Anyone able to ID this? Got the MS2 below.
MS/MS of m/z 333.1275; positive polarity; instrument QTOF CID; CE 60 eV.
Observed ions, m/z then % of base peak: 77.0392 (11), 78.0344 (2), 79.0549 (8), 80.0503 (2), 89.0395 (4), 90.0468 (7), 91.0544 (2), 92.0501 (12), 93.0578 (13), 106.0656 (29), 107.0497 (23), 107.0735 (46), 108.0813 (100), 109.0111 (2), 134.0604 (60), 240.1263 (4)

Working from [M+H]+: M = 333.1275 - 1.0073 = 332.1202 Da.
Elemental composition C17H20N2O3S (+2.3 ppm, RDBE 9), picked from 74 formulas within 10 ppm.
My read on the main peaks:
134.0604 C8H8NO+, loss of C9H13NO2S
108.0813 C7H10N+, loss of C10H11NO3S
107.0735 C7H9N+, loss of C10H12NO3S
106.0656 C7H8N+, loss of C10H13NO3S
93.0578 C6H7N+, loss of C11H14NO3S
92.0501 C6H6N+, loss of C11H15NO3S
90.0468 C7H6+, loss of C10H15N2O3S
79.0549 C6H7+, loss of C11H14N2O3S
77.0392 C6H5+, loss of C11H16N2O3S; phenyl
Pieces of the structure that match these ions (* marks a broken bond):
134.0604 *C(=O)Cc1ccncc1C
108.0813 *Cc1ccncc1C
107.0735 *Cc1ccncc1C
106.0656 *Cc1ccncc1C
Compound: CCS(=O)(=O)c1ccc(CNC(=O)Cc2ccncc2C)cc1; Formula: C17H20N2O3S
